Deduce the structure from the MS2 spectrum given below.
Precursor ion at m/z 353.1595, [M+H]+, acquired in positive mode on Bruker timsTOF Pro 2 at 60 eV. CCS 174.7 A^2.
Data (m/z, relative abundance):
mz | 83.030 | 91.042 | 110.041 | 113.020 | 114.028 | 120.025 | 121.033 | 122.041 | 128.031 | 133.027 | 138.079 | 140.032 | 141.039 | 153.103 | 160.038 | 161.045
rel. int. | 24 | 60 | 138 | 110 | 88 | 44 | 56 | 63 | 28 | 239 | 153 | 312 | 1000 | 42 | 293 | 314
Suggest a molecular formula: C17H19F3N4O
Please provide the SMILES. n1c(C(C)(C)C)c(CCC#N)c(O)n1Cc1cccnc1C(F)(F)F
